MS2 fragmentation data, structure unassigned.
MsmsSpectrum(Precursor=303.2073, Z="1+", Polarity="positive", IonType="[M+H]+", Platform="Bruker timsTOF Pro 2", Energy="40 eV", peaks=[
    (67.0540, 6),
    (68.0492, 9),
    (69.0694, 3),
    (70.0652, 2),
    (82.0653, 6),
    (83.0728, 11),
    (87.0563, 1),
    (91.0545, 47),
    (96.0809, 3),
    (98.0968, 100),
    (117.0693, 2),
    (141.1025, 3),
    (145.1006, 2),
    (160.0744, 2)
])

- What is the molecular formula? C18H26N2O2
- Can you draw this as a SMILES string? CN(CC(O)C1CC1)C(=O)NCC1(c2ccccc2)CCC1
